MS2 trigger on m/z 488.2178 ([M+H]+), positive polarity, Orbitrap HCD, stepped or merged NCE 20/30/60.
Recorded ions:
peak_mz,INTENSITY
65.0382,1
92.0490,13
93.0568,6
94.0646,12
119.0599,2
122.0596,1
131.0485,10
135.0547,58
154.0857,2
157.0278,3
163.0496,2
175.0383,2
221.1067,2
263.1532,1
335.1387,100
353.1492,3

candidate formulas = C28H29N3O5 (-0.4 ppm), C20H36ClF6NOS (-1.0 ppm), C28H35ClFNOS (-1.4 ppm), C26H34FN3OS2 (-4.5 ppm), C12H32ClF2N9O7 (+4.9 ppm); 109 CHNOPSFCl formulas within 5 ppm
formula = C28H29N3O5
smiles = COC(=O)c1[nH]c(C)c(C(O)=C2C(=O)C(=O)N(Cc3cccnc3)C2c2ccc(C(C)C)cc2)c1C
